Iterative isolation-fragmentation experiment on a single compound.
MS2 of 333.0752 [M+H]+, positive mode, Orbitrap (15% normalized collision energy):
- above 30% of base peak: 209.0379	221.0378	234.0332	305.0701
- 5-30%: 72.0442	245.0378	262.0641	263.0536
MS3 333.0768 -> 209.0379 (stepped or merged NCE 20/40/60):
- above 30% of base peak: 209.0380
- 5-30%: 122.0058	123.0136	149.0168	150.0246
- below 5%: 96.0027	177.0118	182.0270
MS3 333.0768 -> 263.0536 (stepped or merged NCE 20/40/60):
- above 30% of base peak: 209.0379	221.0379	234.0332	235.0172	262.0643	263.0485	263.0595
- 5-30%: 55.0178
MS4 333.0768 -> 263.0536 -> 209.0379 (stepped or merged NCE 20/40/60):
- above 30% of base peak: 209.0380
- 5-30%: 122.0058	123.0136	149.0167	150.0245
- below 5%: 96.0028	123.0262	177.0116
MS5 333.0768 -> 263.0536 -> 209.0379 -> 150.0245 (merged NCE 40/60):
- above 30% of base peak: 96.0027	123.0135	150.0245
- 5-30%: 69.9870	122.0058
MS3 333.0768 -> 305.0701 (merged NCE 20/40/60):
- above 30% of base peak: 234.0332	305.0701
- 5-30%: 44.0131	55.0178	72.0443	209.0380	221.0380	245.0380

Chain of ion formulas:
C13H13N6O3S+ -(C4H4N4O)-> C9H9N2O2S+
C13H13N6O3S+ -(N2)-> C13H13N4O3S+
Formula: C13H12N6O3S
SMILES: COC(=O)c1ccc2nc(NC(=O)CCn3cnnn3)sc2c1
